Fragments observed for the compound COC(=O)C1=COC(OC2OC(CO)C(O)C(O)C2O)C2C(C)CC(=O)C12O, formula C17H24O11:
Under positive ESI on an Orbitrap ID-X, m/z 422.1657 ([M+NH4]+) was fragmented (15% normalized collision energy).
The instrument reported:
over 30% | 243.0865 [C11H15O6+] 225.0761 [C11H13O5+] 207.0655 [C11H11O4+]
5 to 30% | 193.0499 [C10H9O4+]
